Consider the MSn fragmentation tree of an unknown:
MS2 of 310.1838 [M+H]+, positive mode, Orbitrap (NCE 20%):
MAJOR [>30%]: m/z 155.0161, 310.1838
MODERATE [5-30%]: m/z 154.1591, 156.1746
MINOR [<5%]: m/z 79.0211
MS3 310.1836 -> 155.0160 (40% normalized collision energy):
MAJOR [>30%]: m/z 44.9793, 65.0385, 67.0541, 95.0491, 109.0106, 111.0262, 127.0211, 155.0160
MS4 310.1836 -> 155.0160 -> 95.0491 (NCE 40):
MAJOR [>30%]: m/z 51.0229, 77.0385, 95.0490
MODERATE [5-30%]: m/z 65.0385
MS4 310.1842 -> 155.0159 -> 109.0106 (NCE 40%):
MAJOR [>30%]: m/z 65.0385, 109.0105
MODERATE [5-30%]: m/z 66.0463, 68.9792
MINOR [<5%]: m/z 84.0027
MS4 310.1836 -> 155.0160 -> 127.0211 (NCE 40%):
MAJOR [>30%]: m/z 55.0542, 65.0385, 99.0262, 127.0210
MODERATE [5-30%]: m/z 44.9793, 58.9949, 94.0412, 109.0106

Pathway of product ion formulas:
C17H28NO2S+ -(C10H21N)-> C7H7O2S+ -(COS)-> C6H7O+
C17H28NO2S+ -(C10H21N)-> C7H7O2S+ -(CH2O2)-> C6H5S+
C17H28NO2S+ -(C10H21N)-> C7H7O2S+ -(CO)-> C6H7OS+
{"formula": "C17H27NO2S", "smiles": "Cc1sc(C(=O)O)cc1CN1CCCC(C(C)(C)C)CC1"}
